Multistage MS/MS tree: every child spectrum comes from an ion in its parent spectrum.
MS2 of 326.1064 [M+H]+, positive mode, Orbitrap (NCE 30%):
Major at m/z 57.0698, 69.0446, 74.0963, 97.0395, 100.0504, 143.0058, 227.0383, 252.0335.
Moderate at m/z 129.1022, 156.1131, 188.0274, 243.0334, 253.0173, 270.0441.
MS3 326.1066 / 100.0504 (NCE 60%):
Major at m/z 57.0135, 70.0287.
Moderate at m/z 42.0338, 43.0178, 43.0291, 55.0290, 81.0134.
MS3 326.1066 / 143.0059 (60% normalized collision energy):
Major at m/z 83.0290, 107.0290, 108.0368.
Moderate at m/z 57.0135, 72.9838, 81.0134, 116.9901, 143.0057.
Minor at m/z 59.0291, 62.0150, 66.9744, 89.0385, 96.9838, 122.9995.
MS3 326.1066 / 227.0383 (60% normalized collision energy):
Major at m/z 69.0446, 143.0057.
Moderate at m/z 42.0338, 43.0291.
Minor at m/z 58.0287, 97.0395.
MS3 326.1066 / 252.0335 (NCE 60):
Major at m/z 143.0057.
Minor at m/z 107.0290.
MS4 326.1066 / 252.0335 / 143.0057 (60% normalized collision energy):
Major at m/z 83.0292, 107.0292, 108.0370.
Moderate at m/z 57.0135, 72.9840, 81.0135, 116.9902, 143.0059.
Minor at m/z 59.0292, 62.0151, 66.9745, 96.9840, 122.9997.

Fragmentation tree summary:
C15H18ClFN3O2+, minus C12H12ClFO gives C3H6N3O+
C15H18ClFN3O2+, minus C8H13N3O2 gives C7H5ClF+
C15H18ClFN3O2+, minus C5H9NO gives C10H9ClFN2O+
C15H18ClFN3O2+, minus C4H10O gives C11H8ClFN3O+, minus C4H3N3O gives C7H5ClF+
Which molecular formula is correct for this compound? C15H17ClFN3O2
Output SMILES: CCCCNC(=O)Cc1noc(Cc2ccc(F)cc2Cl)n1
